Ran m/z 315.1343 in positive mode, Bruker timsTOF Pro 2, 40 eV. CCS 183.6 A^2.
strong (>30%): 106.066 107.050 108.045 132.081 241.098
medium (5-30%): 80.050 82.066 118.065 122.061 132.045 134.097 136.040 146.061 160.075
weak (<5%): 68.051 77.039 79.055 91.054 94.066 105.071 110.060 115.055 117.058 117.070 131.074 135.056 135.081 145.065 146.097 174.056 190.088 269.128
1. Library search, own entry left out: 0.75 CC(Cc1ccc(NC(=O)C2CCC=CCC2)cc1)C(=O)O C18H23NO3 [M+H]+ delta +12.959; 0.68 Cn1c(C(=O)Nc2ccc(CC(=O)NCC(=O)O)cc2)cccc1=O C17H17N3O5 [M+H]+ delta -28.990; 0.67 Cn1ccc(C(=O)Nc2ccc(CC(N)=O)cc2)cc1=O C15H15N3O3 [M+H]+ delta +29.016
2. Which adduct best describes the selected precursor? [M+H]+
3. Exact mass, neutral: 314.1267
4. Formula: C17H18N2O4
5. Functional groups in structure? carboxylic acid, amide, benzene ring
6. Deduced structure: CC(Cc1ccc(NC(=O)c2cc(C3CC3)no2)cc1)C(=O)O
